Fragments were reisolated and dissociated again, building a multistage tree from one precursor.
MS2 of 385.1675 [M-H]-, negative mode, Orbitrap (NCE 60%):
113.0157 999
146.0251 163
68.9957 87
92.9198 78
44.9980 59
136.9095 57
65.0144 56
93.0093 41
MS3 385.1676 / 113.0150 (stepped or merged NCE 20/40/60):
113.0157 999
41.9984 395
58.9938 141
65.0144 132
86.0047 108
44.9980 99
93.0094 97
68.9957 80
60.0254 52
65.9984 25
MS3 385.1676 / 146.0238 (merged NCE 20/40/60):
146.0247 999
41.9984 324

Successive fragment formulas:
C20H22FN4O3-, minus C13H21FN2O3 gives C7HN2-
C20H22FN4O3-, minus C12H18FN3O gives C8H4NO2-
{"formula": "C20H23FN4O3", "smiles": "COc1cccc(NC(=O)N2CC3CCCC3(COc3ncc(F)cn3)C2)c1"}
